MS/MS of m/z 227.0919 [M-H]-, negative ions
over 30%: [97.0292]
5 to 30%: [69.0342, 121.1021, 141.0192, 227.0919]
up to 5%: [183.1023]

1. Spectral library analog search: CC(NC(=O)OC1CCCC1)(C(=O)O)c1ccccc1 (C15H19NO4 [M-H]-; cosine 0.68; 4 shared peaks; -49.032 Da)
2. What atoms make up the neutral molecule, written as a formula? C11H16O5
3. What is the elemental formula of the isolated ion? C11H15O5-
4. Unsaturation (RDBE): 4
5. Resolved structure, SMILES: CCCCC(O)C1OC(=O)C(C)=C1C(=O)O
6. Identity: Aspertamarinoic acid
7. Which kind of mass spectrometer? Orbitrap ID-X
8. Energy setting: stepped or merged NCE 20/30/60
